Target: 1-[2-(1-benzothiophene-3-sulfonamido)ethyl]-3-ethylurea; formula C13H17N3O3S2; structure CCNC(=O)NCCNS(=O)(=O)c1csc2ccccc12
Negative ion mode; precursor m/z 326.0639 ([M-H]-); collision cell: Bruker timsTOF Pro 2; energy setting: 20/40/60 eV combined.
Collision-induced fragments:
mz = { 133.0111, 135.0275, 147.0162, 191.0648, 198.9892, 211.9843, 255.0267, 281.0057, 326.0650 };
rel_int = { 11, 24, 3, 4, 8, 2, 100, 3, 3 };
ion = ["C8H5S-", "C8H7S-", "", "", "C8H7O2S2-", "C8H6NO2S2-", "C10H11N2O2S2-", "C11H9N2O3S2-", "C13H16N3O3S2-"]
Collision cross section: 172.4
